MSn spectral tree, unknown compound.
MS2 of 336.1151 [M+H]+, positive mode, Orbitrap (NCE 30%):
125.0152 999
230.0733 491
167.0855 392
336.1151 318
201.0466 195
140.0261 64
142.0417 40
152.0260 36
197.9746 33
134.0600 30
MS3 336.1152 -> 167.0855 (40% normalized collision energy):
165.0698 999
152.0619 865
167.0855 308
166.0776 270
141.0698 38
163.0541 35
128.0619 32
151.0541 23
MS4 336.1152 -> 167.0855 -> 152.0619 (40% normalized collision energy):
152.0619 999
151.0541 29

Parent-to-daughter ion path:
C21H19ClNO+ -(C8H8ClNO)-> C13H11+ -(CH3)-> C12H8+
- Molecular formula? C21H18ClNO
- SMILES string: O=C(NCc1ccccc1Cl)C(c1ccccc1)c1ccccc1
- Proper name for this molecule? N-(2-chlorobenzyl)-2,2-diphenylacetamide
